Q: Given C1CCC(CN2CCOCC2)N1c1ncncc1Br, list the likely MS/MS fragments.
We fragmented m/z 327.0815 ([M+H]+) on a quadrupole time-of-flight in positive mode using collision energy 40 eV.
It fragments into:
240.013  1000 (C9H11BrN3+) | 211.982  102 (C7H7BrN3+) | 197.967  98 (C6H5BrN3+) | 185.967  265 (C5H5BrN3+)
CCS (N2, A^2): 162.0
